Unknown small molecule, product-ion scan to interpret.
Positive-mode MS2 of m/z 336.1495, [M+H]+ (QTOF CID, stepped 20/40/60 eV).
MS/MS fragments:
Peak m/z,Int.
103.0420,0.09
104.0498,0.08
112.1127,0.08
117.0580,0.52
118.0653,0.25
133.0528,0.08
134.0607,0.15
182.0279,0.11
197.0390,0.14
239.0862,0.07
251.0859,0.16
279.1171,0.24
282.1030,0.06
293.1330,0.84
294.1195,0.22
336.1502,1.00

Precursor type [M+H]+; M(neutral) = 336.1495 - 1.0073 = 335.1422 Da.
48 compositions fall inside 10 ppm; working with C15H21N5O2S (+1.9 ppm; RDBE 8).
Top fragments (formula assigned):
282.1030 C11H16N5O2S+, loss of C4H6
112.1127 C7H14N+, loss of C8H8N4O2S
Annotation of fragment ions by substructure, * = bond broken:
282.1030 *N(C(C)C)S(=O)(=O)c1cccc(-c2nnnn2C)c1
112.1127 *N(C(C)C)C1CCC1
Identified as CC(C)N(C1CCC1)S(=O)(=O)c1cccc(-c2nnnn2C)c1 (molecular formula C15H21N5O2S).
